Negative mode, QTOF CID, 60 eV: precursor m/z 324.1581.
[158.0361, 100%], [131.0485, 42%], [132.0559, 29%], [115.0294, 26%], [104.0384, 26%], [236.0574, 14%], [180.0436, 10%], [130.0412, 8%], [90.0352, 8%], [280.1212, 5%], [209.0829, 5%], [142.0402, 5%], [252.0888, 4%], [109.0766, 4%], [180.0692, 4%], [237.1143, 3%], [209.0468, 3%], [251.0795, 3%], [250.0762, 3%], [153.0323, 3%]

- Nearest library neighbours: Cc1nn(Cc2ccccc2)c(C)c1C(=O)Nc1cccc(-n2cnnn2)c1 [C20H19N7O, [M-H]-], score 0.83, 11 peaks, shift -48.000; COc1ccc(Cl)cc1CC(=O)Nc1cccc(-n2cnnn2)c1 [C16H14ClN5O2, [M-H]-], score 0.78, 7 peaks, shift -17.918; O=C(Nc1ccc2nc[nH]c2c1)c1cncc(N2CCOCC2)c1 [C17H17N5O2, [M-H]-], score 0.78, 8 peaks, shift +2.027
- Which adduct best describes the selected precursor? [M-H]-
- Deduce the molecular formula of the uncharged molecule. C16H19N7O
- Can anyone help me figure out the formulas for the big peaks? 132.0559 C7H6N3-, 130.0412 C7H4N3-, 115.0294 C7H3N2-, 109.0766 C6H9N2-, 104.0384 C6H4N2-, 90.0352 C6H4N-
- Substructures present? amide, benzene ring, pyrazole
- Report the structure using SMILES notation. c1cc(NC(=O)c2cn(CC)nc2C(C)C)cc(-n2cnnn2)c1
